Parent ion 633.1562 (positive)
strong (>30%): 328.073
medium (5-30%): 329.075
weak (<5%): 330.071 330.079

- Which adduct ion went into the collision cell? [2M+Na]+
- What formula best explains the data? C14H15N3O3S
- Instrument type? Bruker timsTOF Pro 2
- Collision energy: 20 eV
- CCS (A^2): 253.8
